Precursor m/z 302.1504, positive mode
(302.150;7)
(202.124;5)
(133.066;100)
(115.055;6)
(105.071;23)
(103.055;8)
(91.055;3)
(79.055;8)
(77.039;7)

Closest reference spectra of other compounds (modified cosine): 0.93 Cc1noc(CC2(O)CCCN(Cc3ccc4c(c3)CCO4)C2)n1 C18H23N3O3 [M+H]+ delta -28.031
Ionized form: [M+H]+
Formula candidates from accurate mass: C16H19N3O3 (+1.6 ppm), C11H20ClN7O (+4.4 ppm), C15H24ClNO3 (-4.5 ppm), C11H25F2N3S2 (-8.9 ppm); 31 CHNOPSFCl formulas within 10 ppm
Determine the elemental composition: C16H19N3O3
Ion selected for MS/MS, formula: C16H20N3O3+
What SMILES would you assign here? CCc1ccccc1C(=O)NC1COCC1Oc1cn[nH]c1
MS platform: Bruker timsTOF Pro 2
Which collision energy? 20/40/60 eV combined
Collision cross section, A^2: 168.5
